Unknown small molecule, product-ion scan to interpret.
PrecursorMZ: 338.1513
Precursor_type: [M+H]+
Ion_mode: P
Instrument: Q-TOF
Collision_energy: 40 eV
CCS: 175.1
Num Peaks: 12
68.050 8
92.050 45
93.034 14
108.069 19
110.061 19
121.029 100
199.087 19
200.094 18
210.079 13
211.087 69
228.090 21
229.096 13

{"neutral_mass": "337.1426", "fragments": "228.090 C13H12N2O2+; 211.087 C13H11N2O+; 199.087 C12H11N2O+; 121.029 C7H5O2+; 92.050 C6H6N+", "formula": "C19H19N3O3", "rdbe": "12", "smiles": "Cc1ccc(NC(=O)c2cccc(OCc3c(C)noc3C)c2)nc1"}
